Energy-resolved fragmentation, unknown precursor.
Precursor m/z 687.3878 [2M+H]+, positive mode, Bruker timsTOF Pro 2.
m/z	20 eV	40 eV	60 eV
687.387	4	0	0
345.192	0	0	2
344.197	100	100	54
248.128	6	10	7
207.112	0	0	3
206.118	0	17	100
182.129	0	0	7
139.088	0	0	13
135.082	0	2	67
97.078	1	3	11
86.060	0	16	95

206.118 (C12H16NO2+) becomes the base peak at high energy, while 344.197 (C19H26N3O3+) holds that role at low energy.
1. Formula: C19H25N3O3
2. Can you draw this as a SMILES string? COc1ccc(CC(=O)N2CCOCC2c2c(C)n[nH]c2C)c(C)c1
